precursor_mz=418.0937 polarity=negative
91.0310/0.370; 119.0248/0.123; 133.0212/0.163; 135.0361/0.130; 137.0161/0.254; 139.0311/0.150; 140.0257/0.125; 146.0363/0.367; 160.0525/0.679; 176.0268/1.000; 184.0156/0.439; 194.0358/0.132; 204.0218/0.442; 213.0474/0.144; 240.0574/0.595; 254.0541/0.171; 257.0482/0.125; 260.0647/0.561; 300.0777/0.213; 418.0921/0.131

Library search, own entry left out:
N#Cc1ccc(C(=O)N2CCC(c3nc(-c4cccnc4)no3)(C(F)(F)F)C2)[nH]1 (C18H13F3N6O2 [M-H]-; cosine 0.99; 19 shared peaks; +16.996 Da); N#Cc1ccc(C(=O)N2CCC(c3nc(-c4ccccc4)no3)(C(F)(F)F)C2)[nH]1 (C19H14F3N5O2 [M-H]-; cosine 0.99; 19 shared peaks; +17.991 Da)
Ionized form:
[M-H]-
Candidate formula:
C19H13F4N5O2
State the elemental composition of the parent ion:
C19H12F4N5O2-
Structural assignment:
N#Cc1ccc(C(=O)N2CCC(c3nc(-c4ccc(F)cc4)no3)(C(F)(F)F)C2)[nH]1
Which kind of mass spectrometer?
Bruker timsTOF Pro 2
CE:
40 eV
CCS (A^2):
192.6
